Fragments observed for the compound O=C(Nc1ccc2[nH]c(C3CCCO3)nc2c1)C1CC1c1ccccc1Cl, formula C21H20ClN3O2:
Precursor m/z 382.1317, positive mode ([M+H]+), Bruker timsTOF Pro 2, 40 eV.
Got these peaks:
HIGH, over 30%: m/z 186.103 [C11H12N3+] 312.090 [C17H15ClN3O+] 352.121 [C20H19ClN3O+] 364.121 [C21H19ClN3O+] 382.131 [C21H21ClN3O2+]
MID, 5 to 30%: m/z 144.058 173.095 185.095 204.113 [C11H14N3O+] 212.082 [C12H10N3O+]
CCS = 202.0
